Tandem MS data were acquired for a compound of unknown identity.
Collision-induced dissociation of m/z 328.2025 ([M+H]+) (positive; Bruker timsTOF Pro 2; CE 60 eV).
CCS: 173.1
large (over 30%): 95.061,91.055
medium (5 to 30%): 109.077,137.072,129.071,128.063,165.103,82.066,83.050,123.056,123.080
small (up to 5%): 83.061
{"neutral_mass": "327.1947", "formula": "C19H25N3O2", "rdbe": "9", "name": "N-[(2R,3S)-2-(1-methyl-1H-pyrazol-4-yl)oxan-3-yl]-4-phenylbutanamide", "smiles": "Cn1cc(C2OCCCC2NC(=O)CCCc2ccccc2)cn1"}
